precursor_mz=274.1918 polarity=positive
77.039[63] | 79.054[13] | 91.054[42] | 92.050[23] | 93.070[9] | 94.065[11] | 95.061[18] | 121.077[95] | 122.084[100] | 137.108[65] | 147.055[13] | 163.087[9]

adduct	[M+H]+
candidate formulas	C16H23N3O (+1.5 ppm), C14H28NO2P (-4.5 ppm), C11H23F4N3 (+6.3 ppm), C9H20FN9 (+7.2 ppm); 6 CHNOPSFCl formulas within 10 ppm
formula	C16H23N3O
smiles	CC(C)c1ccc(NC(=O)C2CC3CC(N)C3C2)cn1
instrument	Bruker timsTOF Pro 2
collision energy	60 eV
ccs	175.9
